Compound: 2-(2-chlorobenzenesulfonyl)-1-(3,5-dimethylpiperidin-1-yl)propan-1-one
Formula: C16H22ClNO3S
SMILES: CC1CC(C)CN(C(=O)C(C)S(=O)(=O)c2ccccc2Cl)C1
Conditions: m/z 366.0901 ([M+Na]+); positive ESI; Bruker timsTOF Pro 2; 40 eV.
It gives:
112.1142: 28%
123.0669: 2%
125.0185: 3%
134.0944: 100%
135.0665: 6%
140.1445: 58%
149.0820: 14%
162.0897: 4%
163.1011: 3%
168.1386: 9%
176.1063: 78%
190.1202: 16%
191.1318: 6%
192.1497: 11%
366.0944: 3%
Collision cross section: 183.7
